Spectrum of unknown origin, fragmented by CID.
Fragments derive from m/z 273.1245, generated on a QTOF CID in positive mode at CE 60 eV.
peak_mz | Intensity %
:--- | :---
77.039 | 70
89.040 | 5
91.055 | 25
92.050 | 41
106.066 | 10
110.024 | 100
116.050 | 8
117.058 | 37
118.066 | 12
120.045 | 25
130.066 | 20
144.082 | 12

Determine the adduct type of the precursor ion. [M+H]+
Which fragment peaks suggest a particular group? 77.039 = phenyl
Based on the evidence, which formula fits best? C15H16N2O3
SMILES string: Cc1cc(C(=O)N(c2ccccc2)C2CCOC2)no1
